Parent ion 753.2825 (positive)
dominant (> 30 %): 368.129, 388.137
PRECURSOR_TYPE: [2M+Na]+. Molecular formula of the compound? C17H18F3N5O. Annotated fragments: 368.129 C17H17F2N5NaO+. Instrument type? Bruker timsTOF Pro 2. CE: 60 eV. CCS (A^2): 262.7.
